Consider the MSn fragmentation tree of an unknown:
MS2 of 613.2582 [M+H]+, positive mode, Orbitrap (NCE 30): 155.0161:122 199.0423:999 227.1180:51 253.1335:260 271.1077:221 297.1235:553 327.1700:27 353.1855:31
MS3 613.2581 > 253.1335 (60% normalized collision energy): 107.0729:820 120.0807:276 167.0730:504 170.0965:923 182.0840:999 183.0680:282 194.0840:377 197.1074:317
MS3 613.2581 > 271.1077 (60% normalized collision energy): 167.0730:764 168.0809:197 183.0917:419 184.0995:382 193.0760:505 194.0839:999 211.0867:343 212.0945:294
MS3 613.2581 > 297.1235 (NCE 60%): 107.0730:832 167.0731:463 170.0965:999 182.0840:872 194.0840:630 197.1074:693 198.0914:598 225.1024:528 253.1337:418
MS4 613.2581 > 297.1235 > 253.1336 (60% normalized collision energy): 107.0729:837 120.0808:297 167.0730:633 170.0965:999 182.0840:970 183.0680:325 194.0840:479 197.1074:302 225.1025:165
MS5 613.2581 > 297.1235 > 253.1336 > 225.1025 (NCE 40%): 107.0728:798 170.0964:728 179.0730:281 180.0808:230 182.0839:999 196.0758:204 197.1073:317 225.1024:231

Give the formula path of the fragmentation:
C32H41N2O8S+ -(C16H24O7S)-> C16H17N2O+
C32H41N2O8S+ -(C17H26O5S)-> C15H15N2O3+
C32H41N2O8S+ -(C15H24O5S)-> C17H17N2O3+ -(CO2)-> C16H17N2O+ -(C2H4)-> C14H13N2O+
Empirical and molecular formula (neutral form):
C32H40N2O8S
2D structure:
C(COCCOCCOc1ccc(C=Cc2ccc(N(C)C(=O)OC(C)(C)C)cc2)cn1)OS(=O)(=O)c1ccc(C)cc1
